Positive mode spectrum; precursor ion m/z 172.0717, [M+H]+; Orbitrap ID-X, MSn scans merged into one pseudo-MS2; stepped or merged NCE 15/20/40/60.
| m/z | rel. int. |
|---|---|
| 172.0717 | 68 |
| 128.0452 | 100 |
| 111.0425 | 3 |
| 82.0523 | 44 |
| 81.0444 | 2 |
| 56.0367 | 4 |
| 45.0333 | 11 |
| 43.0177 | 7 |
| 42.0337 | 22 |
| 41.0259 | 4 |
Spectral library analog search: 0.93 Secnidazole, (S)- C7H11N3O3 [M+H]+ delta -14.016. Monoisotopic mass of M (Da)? 171.0644. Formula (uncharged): C6H9N3O3. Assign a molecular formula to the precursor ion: C6H10N3O3+. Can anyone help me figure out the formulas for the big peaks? 128.0452 C4H6N3O2+; 82.0523 C4H6N2+; 45.0333 C2H5O+. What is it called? metronidazole. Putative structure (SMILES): c1([N+](=O)[O-])cnc(C)n1CCO.
